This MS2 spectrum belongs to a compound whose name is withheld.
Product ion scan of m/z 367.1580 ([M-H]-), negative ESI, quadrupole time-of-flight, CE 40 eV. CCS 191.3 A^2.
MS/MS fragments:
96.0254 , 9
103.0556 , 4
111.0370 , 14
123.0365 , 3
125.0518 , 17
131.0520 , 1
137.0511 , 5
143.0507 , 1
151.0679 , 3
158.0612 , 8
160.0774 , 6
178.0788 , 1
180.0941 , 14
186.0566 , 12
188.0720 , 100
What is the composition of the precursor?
C20H20FN4O2-
What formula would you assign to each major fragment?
188.0720 C11H10NO2-; 125.0518 C6H6FN2-; 111.0370 C5H4FN2-
So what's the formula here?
C20H21FN4O2
From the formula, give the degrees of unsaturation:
12
Substructures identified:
amide; lactam; aniline nitrogen; benzene ring; pyridine; piperazine; aryl fluoride
Write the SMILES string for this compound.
CN1CC(C(=O)N2CCN(c3cncc(F)c3)CC2)c2ccccc2C1=O
